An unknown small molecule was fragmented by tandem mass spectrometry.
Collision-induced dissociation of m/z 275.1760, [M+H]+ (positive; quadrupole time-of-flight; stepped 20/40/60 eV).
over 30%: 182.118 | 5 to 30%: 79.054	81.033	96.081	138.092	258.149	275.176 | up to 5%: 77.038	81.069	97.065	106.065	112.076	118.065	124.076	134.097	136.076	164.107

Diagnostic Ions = 77.038 = phenyl
Formula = C16H22N2O2
Smiles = CC(CNc1ccccc1)NC(=O)C1CC2CCC1O2
